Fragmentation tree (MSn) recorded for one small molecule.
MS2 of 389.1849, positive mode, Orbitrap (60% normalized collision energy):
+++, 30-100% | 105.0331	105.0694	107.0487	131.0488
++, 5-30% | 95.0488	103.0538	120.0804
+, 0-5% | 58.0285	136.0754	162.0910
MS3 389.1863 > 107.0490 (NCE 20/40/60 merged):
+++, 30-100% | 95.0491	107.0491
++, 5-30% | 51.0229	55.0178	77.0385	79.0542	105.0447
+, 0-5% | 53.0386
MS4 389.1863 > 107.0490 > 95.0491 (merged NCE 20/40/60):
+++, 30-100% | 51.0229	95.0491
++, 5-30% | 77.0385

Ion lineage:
C24H25N2O3+ -(C17H18N2O2)-> C7H7O+ -(C)-> C6H7O+
- Precursor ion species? [M+H]+
- So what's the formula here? C24H24N2O3
- Give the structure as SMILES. CN(Cc1ccc(O)cc1)C(=O)CC(NC(=O)c1ccccc1)c1ccccc1
- So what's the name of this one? N-[(4-hydroxyphenyl)methyl]-N-methyl-3-phenyl-3-(phenylformamido)propanamide
